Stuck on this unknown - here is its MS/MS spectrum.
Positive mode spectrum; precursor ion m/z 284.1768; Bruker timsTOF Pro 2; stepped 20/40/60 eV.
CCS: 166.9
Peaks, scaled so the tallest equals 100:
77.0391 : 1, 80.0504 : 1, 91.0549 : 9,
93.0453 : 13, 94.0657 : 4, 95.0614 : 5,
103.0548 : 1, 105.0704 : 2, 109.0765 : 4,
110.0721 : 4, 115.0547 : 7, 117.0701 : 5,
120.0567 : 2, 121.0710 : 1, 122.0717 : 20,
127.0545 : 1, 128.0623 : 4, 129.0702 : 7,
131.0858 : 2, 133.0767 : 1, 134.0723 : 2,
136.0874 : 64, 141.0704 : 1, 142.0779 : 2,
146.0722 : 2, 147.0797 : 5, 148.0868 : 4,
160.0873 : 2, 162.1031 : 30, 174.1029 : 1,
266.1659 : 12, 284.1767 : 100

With [M+H]+ as the ion type, we get M = 284.1768 - 1.0073 = 283.1695.
14 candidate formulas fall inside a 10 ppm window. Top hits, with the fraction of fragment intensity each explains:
C14H22FN3O2 -0.3 ppm, 79%
C17H21N3O +3.7 ppm, 90%
C10H18FN9 +9.2 ppm, 86%
A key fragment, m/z 266.1659, matches C17H20N3+ derived from C17H21N3O and has no counterpart in C10H18FN9.
The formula C17H21N3O best accounts for the observed fragments, at +3.7 ppm and RDBE 9.
Key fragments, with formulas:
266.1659 C17H20N3+, loss of water (H2O)
162.1031 C9H12N3+, loss of C8H10O
136.0874 C7H10N3+, loss of C10H12O
122.0717 C6H8N3+, loss of C11H14O
93.0453 C5H5N2+, loss of C12H17NO
Top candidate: [(3R,4R)-1-(5-methylpyrimidin-2-yl)-4-phenylpiperidin-3-yl]methanol, C17H21N3O, SMILES Cc1cnc(N2CCC(c3ccccc3)C(CO)C2)nc1
